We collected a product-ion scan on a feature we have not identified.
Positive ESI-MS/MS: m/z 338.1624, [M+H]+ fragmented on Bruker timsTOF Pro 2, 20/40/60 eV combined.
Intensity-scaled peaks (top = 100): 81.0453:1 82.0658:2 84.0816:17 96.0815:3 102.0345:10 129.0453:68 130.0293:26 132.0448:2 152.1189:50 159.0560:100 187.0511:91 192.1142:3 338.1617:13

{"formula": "C18H19N5O2", "smiles": "O=C(Cn1cnc2ccccc2c1=O)N1CCCC(n2cccn2)C1"}
